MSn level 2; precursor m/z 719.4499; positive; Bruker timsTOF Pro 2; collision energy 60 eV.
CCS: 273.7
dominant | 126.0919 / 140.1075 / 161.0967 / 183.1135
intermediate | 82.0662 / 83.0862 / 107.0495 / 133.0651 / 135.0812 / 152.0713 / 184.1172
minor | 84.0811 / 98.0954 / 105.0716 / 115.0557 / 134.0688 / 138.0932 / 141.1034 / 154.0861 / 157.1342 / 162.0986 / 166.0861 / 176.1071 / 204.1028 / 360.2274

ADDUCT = [2M+H]+
FORMULA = C20H29N3O3
SMILES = CCOc1ccc(C2CC2NC(=O)N2CCC(CC(=O)NC)CC2)cc1
NAME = N-[(1R,2S)-2-(4-ethoxyphenyl)cyclopropyl]-4-[(methylcarbamoyl)methyl]piperidine-1-carboxamide
